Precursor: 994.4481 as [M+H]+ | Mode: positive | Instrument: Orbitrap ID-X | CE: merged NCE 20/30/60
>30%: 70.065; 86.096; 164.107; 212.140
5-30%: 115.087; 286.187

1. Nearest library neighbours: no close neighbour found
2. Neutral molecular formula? C43H67N11O12S2
3. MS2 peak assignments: 286.187 C12H24N5O3+, 86.096 C5H12N+, 70.065 C4H8N+
4. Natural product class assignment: Amino acids and Peptides > Oligopeptides > Cyclic peptides
5. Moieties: amide; lactam; alcohol; primary amine; benzene ring; pyrrolidine
6. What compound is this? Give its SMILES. CCOc1ccc(CC2NC(=O)CCSSCC(C(=O)N3CCCC3C(=O)NC(CCCN)C(=O)NCC(N)=O)NC(=O)C(CC(N)=O)NC(=O)C(C(C)O)NC(=O)C(C(C)CC)NC2=O)cc1
7. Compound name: Atosiban
